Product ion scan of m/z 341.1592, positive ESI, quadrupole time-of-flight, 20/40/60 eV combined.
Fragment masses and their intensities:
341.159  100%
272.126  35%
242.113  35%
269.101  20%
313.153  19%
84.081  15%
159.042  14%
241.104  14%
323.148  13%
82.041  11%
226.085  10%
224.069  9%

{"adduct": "[M+H]+", "neutral_mass": "340.1511", "candidate_formulas": "C12H25ClN4O5 (+1.7 ppm), C16H19F3N4O (+2.4 ppm), C13H20N6O5 (+7.1 ppm); 49 CHNOPSFCl formulas within 10 ppm", "formula": "C16H19F3N4O", "fragments": "323.148 C16H18F3N4+, 272.126 C14H17F3NO+, 269.101 C12H12F3N4+, 159.042 C8H6F3+, 84.081 C5H10N+", "rdbe": "8", "smiles": "CC1(C)CN(Cc2c[nH]nn2)CC(c2cccc(C(F)(F)F)c2)O1"}
